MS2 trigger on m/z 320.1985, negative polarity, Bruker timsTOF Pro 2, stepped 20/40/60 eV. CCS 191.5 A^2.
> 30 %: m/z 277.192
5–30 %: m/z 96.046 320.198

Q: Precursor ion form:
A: [M-H]-
Q: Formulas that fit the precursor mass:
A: C17H27N3O3 (+1.7 ppm), C14H28FN3O4 (-1.9 ppm), C16H32ClNO3 (-4.0 ppm), C15H24FN7 (-6.1 ppm), C15H26F3N3O (+9.3 ppm); 15 CHNOPSFCl formulas within 10 ppm
Q: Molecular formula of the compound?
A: C17H27N3O3
Q: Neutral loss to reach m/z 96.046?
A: C12H20N2O2
Q: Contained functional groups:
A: amide, pyrimidine
Q: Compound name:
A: 4-cyclohexyl-N-[(1-ethyl-2,4-dioxo-1,2,3,4-tetrahydropyrimidin-5-yl)methyl]butanamide
Q: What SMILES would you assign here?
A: CCn1cc(CNC(=O)CCCC2CCCCC2)c(=O)[nH]c1=O
